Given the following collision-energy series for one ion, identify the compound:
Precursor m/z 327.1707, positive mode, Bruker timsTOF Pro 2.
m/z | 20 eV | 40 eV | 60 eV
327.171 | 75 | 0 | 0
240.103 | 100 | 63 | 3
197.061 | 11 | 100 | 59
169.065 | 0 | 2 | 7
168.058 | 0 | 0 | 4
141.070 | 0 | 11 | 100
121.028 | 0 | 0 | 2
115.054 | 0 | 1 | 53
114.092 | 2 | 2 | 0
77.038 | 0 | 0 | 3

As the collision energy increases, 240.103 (C15H14NO2+) gives way to 141.070 (C11H9+) as the dominant ion.
1. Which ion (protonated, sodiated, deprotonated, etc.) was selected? [M+H]+
2. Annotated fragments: 240.103 C15H14NO2+, 197.061 C13H9O2+, 141.070 C11H9+
3. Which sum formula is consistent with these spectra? C19H22N2O3
4. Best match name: N-[2-(morpholin-4-yl)ethyl]-4-phenoxybenzamide
5. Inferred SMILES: c1cccc(Oc2ccc(C(=O)NCCN3CCOCC3)cc2)c1
